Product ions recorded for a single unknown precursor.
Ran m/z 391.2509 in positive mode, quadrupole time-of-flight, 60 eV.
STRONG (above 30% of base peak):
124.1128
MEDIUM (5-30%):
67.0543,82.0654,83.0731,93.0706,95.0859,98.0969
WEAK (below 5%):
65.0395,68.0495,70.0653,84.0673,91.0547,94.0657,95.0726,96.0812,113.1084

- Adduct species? [M+H]+
- MolecularFormula: C21H31FN4O2
- Which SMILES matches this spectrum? C1CC2CC(N3CCN(C(=O)NCc4ccc(OC)c(F)c4)CC3)CC1N2C
